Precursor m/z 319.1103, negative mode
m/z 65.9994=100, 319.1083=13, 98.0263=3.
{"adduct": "[M-H]-", "neutral_mass": "320.1172", "candidate_formulas": "C16H17FN2O4 (+1.1 ppm), C12H22ClN4O2P (+2.1 ppm), C16H20ClF3O (+6.6 ppm); 57 CHNOPSFCl formulas within 10 ppm", "formula": "C16H17FN2O4", "smiles": "COc1cc(C(=O)NCC2CCOC2c2ccc(F)cc2)on1", "instrument": "Bruker timsTOF Pro 2", "collision_energy": "20 eV", "ccs": "177.0"}
